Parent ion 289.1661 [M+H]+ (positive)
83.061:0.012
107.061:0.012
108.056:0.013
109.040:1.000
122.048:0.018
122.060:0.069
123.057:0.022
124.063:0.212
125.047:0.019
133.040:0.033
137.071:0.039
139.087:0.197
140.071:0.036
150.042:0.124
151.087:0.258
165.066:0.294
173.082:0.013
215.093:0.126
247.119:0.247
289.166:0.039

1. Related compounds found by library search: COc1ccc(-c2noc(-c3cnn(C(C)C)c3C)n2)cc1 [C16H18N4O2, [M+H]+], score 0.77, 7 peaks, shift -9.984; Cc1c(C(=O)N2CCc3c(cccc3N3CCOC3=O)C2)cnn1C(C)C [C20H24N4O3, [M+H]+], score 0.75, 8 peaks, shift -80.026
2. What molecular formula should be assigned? C15H20N4O2
3. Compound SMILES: COc1ccc(NC(=O)c2cnn(C(C)C)c2C)c(C)n1
4. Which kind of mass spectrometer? Bruker timsTOF Pro 2
5. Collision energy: 40 eV
6. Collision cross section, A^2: 174.8
